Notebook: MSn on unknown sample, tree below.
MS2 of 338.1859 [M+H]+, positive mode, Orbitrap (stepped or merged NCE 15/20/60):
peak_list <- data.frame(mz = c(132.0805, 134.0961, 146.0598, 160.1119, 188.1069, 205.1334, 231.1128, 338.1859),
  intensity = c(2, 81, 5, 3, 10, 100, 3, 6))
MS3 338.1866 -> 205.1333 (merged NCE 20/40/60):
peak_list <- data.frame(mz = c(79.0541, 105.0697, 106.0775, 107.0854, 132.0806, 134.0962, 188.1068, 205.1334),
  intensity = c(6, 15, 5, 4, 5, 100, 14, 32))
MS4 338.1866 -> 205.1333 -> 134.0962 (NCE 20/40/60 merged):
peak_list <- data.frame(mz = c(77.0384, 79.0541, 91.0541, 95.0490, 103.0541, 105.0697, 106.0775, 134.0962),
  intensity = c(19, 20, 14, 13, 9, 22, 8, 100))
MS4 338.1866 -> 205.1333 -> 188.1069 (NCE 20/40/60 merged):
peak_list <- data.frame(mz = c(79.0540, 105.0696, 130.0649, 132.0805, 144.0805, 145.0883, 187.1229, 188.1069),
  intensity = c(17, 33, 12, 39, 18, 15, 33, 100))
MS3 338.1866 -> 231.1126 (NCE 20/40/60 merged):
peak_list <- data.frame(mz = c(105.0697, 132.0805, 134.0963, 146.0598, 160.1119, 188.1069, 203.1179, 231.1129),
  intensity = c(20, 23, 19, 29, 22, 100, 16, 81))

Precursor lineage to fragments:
C20H24N3O2+ -(C8H7NO)-> C12H17N2O+ -(C3H5NO)-> C9H12N+
C20H24N3O2+ -(C8H7NO)-> C12H17N2O+ -(H3N)-> C12H14NO+
C20H24N3O2+ -(C7H9N)-> C13H15N2O2+
Q: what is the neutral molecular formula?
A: C20H23N3O2
Q: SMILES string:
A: Cc1ccc(N2CCC(NC(=O)Nc3ccccc3C)C2=O)cc1C
Q: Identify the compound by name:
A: 3-[1-(3,4-DIMETHYLPHENYL)-2-OXOPYRROLIDIN-3-YL]-1-(2-METHYLPHENYL)UREA
